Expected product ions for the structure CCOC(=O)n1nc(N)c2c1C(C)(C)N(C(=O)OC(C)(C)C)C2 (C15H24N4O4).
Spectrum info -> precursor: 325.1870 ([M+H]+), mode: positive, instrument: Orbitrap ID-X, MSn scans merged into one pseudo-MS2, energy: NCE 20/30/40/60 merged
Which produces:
(197.1032 999) (269.1244 900) (96.0555 798) (58.0650 426)
(124.0867 412) (241.0930 180) (153.1133 179) (325.1861 92)
(136.0868 74) (79.0289 68) (225.1346 62) (42.0338 40)
